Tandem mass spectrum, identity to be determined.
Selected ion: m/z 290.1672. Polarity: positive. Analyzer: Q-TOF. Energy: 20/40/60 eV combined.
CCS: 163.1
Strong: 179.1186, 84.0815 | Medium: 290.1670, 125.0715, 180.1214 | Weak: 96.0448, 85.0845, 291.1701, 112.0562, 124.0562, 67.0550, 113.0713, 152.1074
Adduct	[M+H]+
Formula	C16H20FN3O
Smiles	N#CCCCC(=O)N1CCC(Nc2ccccc2F)CC1
